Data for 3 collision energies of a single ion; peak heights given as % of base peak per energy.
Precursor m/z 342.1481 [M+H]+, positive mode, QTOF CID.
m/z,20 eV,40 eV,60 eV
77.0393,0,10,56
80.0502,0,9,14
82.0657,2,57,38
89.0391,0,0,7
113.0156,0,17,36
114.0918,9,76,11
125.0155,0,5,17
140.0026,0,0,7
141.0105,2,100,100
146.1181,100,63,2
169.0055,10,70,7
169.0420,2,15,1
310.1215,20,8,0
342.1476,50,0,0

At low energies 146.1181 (C7H16NO2+) dominates the spectrum; 141.0105 (C7H6ClO+) does so at high energies.
- Top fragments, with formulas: 310.1215 C16H21ClNO3+; 169.0420 C9H10ClO+; 169.0055 C8H6ClO2+; 146.1181 C7H16NO2+; 141.0105 C7H6ClO+; 125.0155 C7H6Cl+; 114.0918 C6H12NO+; 113.0156 C6H6Cl+
- Formula: C17H24ClNO4
- Structure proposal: CCOc1c(Cl)cccc1CC(=O)N1CC(OC)CC1COC
- Structure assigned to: 2-(3-chloro-2-ethoxyphenyl)-1-[(2S,4R)-4-methoxy-2-(methoxymethyl)pyrrolidin-1-yl]ethan-1-one
